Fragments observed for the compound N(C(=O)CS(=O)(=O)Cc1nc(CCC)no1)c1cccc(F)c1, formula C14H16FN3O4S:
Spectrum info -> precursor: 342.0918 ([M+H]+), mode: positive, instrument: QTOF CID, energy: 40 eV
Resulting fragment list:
85.076; 69
97.065; 24
112.056; 77
124.056; 45
145.004; 100
152.051; 15
189.033; 19
258.088; 23
Ion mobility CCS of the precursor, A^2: 172.5
